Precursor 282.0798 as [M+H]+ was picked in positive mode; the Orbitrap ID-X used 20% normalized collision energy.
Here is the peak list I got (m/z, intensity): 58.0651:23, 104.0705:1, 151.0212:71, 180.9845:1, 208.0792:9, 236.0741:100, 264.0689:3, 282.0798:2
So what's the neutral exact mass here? 281.0722. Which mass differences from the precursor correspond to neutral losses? CH2O2 (formic acid (or H2O + CO)) to 236.0741. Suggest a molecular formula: C13H15NO4S. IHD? 7. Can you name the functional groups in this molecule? carboxylic acid; amide; thioether; benzene ring. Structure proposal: CC(C)(NC(=O)C1CSc2ccccc2O1)C(=O)O.
